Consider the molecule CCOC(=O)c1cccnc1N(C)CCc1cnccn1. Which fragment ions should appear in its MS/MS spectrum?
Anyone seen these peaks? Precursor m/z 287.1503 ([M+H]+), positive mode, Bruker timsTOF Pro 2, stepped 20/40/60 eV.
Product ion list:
78.035 37 C5H4N+
80.050 36 C5H6N+
92.050 199 C6H6N+
107.061 137 C6H7N2+
108.047 74 C6H6NO+
109.077 41 C6H9N2+
119.061 41 C7H7N2+
135.056 166 C7H7N2O+
137.072 257 C7H9N2O+
149.072 26 C8H9N2O+
153.066 25 C7H9N2O2+
165.067 373 C8H9N2O2+
181.098 141 C9H13N2O2+
193.099 999 C10H13N2O2+
223.099 24 C13H11N4+
241.109 24 C13H13N4O+
287.151 97 C15H19N4O2+
CCS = 162.3
